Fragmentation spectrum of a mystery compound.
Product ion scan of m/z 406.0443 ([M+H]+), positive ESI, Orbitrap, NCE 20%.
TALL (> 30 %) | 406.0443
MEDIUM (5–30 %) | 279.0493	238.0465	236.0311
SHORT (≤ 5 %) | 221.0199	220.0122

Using [M+H]+, the arithmetic 406.0443 - 1.0073 gives 405.0370 Da for M.
Taking C18H16ClN3O2S2 from the 122 candidates at 5 ppm (-0.6 ppm error, RDBE 12).
Observed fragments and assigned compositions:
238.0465 C10H12N3S2+, loss of C8H5ClO2
236.0311 C10H10N3S2+, loss of C8H7ClO2
Substructures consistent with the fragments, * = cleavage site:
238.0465 *N1CCc2nc(-c3csc(C)n3)sc2C1
236.0311 *N1CCc2nc(-c3csc(C)n3)sc2C1
Identity: GNF-Pf-2618, C18H16ClN3O2S2, structure Cc1nc(-c2nc3c(s2)CN(C(=O)COc2ccc(Cl)cc2)CC3)cs1.
